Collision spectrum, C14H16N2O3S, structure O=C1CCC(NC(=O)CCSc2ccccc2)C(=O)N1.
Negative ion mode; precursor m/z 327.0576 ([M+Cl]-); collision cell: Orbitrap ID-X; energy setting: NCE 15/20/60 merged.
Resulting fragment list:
    m/z (Th)          int   annotation
--------------------------------------
     109.011          100       C6H5S-
     181.061           37    C8H9N2O3-
     242.985           33
     291.080           42 C14H15N2O3S-
